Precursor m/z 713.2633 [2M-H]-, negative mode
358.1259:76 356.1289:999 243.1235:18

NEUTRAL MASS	357.1356
FORMULA	C18H20ClN5O
RDBE	11
SMILES	n1c(C2CC2)n[nH]c1C1CN(C(=O)c2ccncc2Cl)CC1C1CC1
INSTRUMENT	Bruker timsTOF Pro 2
COLLISION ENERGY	stepped 20/40/60 eV
CCS	262.0
